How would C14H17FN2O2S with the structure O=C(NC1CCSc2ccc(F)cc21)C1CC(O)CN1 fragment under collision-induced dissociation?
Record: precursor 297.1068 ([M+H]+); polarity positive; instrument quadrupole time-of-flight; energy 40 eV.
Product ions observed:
167.0333 / 1.000
134.0532 / 0.775
86.0601 / 0.310
152.0097 / 0.206
133.0457 / 0.193
123.0612 / 0.098
68.0495 / 0.086
165.0179 / 0.062
169.0287 / 0.045
147.0262 / 0.044
